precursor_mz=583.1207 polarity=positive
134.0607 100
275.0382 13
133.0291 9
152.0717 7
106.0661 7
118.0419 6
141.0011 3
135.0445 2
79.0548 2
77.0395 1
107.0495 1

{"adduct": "[2M+H]+", "formula": "C14H13NO4S", "precursor_ion": "C28H27N2O8S2+", "smiles": "NC(=O)c1cccc(CS(=O)(=O)c2ccc(O)cc2)c1", "instrument": "Bruker timsTOF Pro 2", "collision_energy": "60 eV", "ccs": "232.8"}
